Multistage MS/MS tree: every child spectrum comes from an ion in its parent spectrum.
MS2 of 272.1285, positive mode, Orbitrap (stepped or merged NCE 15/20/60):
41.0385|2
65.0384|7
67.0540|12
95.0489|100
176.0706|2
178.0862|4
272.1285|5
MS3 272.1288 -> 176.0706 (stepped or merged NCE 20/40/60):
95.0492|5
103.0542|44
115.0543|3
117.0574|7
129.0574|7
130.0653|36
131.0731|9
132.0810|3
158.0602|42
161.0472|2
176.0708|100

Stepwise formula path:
C16H18NO3+ -(C6H8O)-> C10H10NO2+
Question: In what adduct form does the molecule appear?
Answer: [M+H]+
Question: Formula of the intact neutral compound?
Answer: C16H17NO3
Question: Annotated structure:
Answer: Cc1ccoc1CN1CCc2c(cccc2C(=O)O)C1
